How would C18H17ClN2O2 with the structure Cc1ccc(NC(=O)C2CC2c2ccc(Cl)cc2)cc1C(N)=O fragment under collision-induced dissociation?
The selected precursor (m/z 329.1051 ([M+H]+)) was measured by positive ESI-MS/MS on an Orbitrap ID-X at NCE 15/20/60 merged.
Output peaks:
46.065:84 55.054:119 57.070:67 69.070:36 97.101:81 106.065:46 108.080:61 115.054:95 116.062:65 125.015:35 125.096:713 144.057:709 151.030:42 179.025:67 206.096:41 220.112:34 240.057:42 312.079:999 329.105:54
